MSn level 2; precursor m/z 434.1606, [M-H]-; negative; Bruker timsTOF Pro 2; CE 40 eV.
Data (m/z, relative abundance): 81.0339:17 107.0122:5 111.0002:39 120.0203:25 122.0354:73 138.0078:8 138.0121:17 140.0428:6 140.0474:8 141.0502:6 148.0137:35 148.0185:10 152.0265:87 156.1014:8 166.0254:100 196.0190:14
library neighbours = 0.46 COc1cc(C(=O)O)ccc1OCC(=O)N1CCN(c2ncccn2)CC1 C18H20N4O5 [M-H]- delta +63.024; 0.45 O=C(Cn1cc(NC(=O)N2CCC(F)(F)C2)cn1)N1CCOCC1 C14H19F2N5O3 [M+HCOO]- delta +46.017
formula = C20H26ClN5O4
fragments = 156.1014 C8H14NO2-; 152.0265 C8H7ClN-; 148.0137 C6H2N3O2-; 138.0121 C7H5ClN-; 122.0354 C5H4N3O-; 120.0203 C5H2N3O-; 111.0002 C6H4Cl-; 81.0339 C5H5O-
smiles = c1(C(CO)NC(=O)Nc2cnn(CC(=O)N3CC(C)OC(C)C3)c2)ccc(Cl)cc1
name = 1-[1-(4-chlorophenyl)-2-hydroxyethyl]-3-{1-[2-(2,6-dimethylmorpholin-4-yl)-2-oxoethyl]-1H-pyrazol-4-yl}urea
